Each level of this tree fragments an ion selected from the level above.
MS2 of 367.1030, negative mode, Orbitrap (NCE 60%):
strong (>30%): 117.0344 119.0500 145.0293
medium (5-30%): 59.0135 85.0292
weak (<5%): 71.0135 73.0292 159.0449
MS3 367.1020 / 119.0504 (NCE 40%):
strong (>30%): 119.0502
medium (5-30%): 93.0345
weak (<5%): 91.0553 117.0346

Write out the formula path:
C17H19O9-, minus C9H12O8 gives C8H7O-
Q: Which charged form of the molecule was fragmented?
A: [M-H]-
Q: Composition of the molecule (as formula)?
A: C17H20O9
Q: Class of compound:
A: Phenylpropanoids and polyketides > Cinnamic acids and derivatives > Hydroxycinnamic acids and derivatives
Q: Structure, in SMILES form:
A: CC(=O)OC1C(O)C(CO)OC(O)C1OC(=O)C=Cc1ccc(O)cc1
Q: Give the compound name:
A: [4-acetyloxy-2,5-dihydroxy-6-(hydroxymethyl)oxan-3-yl] (E)-3-(4-hydroxyphenyl)prop-2-enoate
